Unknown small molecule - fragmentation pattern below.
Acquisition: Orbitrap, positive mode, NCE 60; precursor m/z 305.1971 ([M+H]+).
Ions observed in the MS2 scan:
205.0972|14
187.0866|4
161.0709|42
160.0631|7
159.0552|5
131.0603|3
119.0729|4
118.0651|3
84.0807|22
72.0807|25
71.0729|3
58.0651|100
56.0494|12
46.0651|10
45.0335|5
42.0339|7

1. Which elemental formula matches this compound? C16H24N4O2
2. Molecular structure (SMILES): CN(C)C1CN(C(=O)Nc2cccc(N3CCOCC3)c2)C1
